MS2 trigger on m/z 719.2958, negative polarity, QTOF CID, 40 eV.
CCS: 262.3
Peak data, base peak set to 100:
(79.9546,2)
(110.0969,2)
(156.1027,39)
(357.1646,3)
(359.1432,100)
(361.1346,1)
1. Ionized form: [2M-H]-
2. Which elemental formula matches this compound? C19H24N2O3S
3. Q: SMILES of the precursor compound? O=C(O)CCC1CCCCN1C(=O)CCCc1nc2ccccc2s1
